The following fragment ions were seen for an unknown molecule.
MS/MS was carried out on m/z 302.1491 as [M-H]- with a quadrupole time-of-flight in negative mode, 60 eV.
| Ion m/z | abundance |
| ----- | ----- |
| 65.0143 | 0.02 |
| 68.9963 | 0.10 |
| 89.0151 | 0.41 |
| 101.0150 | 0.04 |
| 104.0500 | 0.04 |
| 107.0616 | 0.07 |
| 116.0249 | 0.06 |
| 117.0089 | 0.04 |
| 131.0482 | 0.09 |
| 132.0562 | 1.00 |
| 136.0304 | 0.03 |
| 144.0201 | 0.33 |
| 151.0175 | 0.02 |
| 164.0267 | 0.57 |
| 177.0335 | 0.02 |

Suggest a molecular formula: C14H20F3N3O
Compound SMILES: c1(C(=O)NC(CC(C)(C)C)C(F)(F)F)cc(C2CC2)[nH]n1
